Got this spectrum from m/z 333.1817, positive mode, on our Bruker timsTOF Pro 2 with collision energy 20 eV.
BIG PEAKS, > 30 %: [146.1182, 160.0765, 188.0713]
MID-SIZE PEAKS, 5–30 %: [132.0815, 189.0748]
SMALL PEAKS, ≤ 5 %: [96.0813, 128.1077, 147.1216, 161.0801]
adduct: [M+H]+
formula: C18H24N2O4
fragments: 188.0713 C11H10NO2+; 160.0765 C10H10NO+; 146.1182 C7H16NO2+
rdbe: 8
smiles: COCC1(O)CCN(C(=O)CN2C(=O)CCc3ccccc32)CC1
